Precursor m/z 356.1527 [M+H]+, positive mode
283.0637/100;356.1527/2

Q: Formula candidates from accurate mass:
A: C13H21F4N5S (+0.1 ppm), C20H22ClN3O (+0.8 ppm), C9H20F2N9O2P (+2.4 ppm), C14H26FNO6S (-3.0 ppm), C10H22FN7O4S (+4.6 ppm); 29 CHNOPSFCl formulas within 5 ppm
Q: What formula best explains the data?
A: C20H22ClN3O
Q: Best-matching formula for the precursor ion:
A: C20H23ClN3O+
Q: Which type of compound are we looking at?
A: Quinolines and derivatives / Aminoquinolines and derivatives
Q: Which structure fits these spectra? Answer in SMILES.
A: CCN(CC)Cc1cc(Nc2ccnc3cc(Cl)ccc23)ccc1O
Q: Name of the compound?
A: amodiaquine
Q: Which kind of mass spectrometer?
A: Orbitrap ID-X
Q: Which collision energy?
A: NCE 20%
